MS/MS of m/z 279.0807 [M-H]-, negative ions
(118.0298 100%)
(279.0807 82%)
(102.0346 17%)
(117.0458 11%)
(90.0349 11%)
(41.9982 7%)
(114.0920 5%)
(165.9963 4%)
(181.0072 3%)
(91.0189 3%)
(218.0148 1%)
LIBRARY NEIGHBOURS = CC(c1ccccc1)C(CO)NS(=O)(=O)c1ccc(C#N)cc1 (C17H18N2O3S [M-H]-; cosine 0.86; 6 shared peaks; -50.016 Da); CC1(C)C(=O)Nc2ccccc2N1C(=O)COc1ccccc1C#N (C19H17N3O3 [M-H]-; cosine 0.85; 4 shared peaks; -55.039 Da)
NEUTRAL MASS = 280.0882
FORMULA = C13H16N2O3S
FRAGMENTS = 114.0920 C6H12NO-; 102.0346 C7H4N-; 41.9982 CNO-
RDBE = 7
SMILES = CC(C)CCC(=O)NS(=O)(=O)c1cccc(C#N)c1
INSTRUMENT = Orbitrap ID-X, MSn scans merged into one pseudo-MS2
COLLISION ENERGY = stepped or merged NCE 20/40/45/60
